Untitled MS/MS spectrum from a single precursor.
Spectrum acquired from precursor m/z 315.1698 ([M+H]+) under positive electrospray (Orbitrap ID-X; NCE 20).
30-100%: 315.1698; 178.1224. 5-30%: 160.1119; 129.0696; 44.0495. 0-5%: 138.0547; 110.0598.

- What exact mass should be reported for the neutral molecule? 314.1630
- Annotate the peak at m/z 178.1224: C11H16NO+
- What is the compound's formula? C18H22N2O3
- Note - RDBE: 9
- Which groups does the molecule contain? amide, benzene ring
- In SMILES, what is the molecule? C1c2ccccc2COC1CN(C)C(=O)Cc1c(C)noc1C
